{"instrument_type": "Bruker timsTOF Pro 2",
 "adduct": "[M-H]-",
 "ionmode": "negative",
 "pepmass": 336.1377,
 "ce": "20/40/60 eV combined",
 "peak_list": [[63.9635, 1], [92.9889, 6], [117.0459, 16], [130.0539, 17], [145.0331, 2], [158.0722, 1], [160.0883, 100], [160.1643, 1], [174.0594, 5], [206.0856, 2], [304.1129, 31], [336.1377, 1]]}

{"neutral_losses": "CH4O (methanol) to 304.1129", "formula": "C16H23N3O3S", "smiles": "C1CCC(CS(=O)(=O)N(C)Cc2nc3ccccc3[nH]2)(OC)C1"}
